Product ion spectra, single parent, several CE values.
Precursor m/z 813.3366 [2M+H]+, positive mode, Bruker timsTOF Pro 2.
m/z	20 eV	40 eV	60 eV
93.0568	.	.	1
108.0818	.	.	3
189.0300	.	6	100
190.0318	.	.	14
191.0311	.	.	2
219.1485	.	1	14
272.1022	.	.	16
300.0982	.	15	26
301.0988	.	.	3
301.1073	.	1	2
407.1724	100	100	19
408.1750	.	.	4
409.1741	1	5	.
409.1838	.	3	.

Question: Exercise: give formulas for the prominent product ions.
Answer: 300.0982 C15H14N3O4+; 272.1022 C14H14N3O3+; 219.1485 C13H19N2O+; 189.0300 C9H5N2O3+
Question: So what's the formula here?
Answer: C22H22N4O4
Question: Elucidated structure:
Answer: CN(C(=O)C1CCN(C(=O)c2ccc3[nH]nc(C(=O)O)c3c2)CC1)c1ccccc1
Question: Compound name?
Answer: 5-{4-[methyl(phenyl)carbamoyl]piperidine-1-carbonyl}-1H-indazole-3-carboxylic acid
